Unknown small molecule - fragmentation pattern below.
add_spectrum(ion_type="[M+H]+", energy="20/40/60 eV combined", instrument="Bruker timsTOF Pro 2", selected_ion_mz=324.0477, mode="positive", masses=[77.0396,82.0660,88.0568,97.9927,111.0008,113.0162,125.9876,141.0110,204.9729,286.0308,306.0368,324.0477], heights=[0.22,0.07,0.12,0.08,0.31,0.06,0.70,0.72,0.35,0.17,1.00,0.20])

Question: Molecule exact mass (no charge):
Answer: 323.0394
Question: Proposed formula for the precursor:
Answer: C12H16ClFNO4S+
Question: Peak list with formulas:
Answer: 306.0368 C12H14ClFNO3S+; 88.0568 C4H7FN+; 82.0660 C5H8N+
Question: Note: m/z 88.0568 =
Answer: C4H7FN+
Question: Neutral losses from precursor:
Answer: H2O (water) to 306.0368
Question: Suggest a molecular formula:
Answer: C12H15ClFNO4S
Question: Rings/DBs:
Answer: 5
Question: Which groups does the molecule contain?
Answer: alcohol; methoxy; sulfonamide; benzene ring; pyrrolidine; aryl chloride
Question: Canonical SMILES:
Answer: c1(S(=O)(=O)N2CC(F)CC2CO)cc(OC)ccc1Cl
Question: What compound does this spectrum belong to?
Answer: [(2S,4S)-1-(2-chloro-5-methoxybenzenesulfonyl)-4-fluoropyrrolidin-2-yl]methanol
